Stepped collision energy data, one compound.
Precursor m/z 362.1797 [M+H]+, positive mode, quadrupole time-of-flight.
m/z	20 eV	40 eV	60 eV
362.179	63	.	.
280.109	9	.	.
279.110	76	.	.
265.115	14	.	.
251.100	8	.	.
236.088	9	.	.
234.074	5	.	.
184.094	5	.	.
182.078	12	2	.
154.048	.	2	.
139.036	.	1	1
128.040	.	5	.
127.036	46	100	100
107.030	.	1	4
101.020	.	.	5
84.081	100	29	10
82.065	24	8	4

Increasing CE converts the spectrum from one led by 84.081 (C5H10N+) to one led by 127.036 (C7H5F2+).
Q: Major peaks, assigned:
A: 182.078 C10H10F2N+, 127.036 C7H5F2+, 84.081 C5H10N+, 82.065 C5H8N+
Q: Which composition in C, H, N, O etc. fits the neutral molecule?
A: C18H21F2N5O
Q: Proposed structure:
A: O=C(c1cn(C2CCNCC2)nn1)N(Cc1ccc(F)cc1F)C1CC1
